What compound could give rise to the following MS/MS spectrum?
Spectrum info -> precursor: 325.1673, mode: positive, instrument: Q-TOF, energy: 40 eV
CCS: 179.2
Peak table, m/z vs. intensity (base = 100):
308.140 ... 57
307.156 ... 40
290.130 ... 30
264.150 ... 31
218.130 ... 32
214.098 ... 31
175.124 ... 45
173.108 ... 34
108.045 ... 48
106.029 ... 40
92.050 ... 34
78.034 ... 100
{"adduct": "[M+H]+", "neutral_mass": "324.1586", "precursor_ion": "C18H21N4O2+", "fragments": "308.140 C18H18N3O2+; 108.045 C6H6NO+; 78.034 C5H4N+", "neutral_losses": "H3N (ammonia) to 308.140", "formula": "C18H20N4O2", "rdbe": "11", "groups": "amide, aniline nitrogen, benzene ring, pyridine, piperidine", "smiles": "NC(=O)c1ccc(N2CCCCC2)c(NC(=O)c2ccccn2)c1"}
